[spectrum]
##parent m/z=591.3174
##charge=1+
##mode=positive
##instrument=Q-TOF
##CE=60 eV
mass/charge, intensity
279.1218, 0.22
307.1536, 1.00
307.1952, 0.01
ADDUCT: [2M+Na]+
FORMULA: C16H20N4O
SMILES: Cc1ccccc1C1(C(=O)NC(C)c2nc[nH]n2)CCC1
